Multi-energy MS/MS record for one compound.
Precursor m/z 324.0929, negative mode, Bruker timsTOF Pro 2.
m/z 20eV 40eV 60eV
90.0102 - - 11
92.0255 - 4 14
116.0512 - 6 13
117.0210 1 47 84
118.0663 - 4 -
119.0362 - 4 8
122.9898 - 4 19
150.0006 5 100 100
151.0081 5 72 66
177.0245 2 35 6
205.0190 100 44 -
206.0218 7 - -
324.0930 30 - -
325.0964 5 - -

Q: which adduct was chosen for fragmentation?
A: [M-H]-
Q: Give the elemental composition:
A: C16H15N5OS
Q: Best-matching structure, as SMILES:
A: S(c1ncnc2[nH]cnc12)C(C)C(=O)N1CCc2ccccc21
